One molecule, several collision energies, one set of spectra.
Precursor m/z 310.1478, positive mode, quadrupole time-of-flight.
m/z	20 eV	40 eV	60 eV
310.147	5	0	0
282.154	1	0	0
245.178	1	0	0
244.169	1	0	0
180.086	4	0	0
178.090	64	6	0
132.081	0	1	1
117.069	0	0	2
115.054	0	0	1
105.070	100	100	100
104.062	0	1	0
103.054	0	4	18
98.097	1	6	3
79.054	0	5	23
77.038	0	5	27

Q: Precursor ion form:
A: [M+H]+
Q: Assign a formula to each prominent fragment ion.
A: 178.090 C7H16NO2S+, 105.070 C8H9+, 103.054 C8H7+, 79.054 C6H7+, 77.038 C6H5+
Q: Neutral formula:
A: C16H23NO3S
Q: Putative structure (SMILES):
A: CCCN(C(=O)Cc1ccccc1C)C1CCS(=O)(=O)C1
